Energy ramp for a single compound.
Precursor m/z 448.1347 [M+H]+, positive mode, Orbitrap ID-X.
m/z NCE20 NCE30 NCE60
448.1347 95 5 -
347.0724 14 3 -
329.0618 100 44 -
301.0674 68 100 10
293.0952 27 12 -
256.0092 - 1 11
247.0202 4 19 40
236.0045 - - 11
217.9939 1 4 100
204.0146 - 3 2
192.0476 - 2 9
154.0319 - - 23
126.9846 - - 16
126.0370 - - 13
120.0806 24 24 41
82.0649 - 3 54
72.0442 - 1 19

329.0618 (C13H17N2O4S2+) dominates at low energy and 217.9939 (C7H8NO3S2+) at high energy.
{"formula": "C21H25N3O4S2", "smiles": "CN(C)C(=O)c1csc(S(=O)(=O)N2CCC(C(=O)N3CCc4ccccc43)CC2)c1", "name": "5-{[4-(2,3-DIHYDRO-1H-INDOLE-1-CARBONYL)PIPERIDIN-1-YL]SULFONYL}-N,N-DIMETHYLTHIOPHENE-3-CARBOXAMIDE"}
